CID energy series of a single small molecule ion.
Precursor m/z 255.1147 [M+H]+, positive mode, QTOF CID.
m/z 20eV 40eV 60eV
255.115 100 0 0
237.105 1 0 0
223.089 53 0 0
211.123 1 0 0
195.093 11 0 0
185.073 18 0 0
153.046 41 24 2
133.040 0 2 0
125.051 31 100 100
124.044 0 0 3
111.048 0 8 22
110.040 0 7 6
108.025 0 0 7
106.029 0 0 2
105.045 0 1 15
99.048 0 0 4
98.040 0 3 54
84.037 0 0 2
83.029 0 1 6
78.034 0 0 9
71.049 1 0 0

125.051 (C6H6FN2+) becomes the base peak at high energy, while 255.115 (C12H16FN2O3+) holds that role at low energy.
1. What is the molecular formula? C12H15FN2O3
2. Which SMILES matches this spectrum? COC(=O)Nc1ccc(NC(=O)C(C)C)cc1F
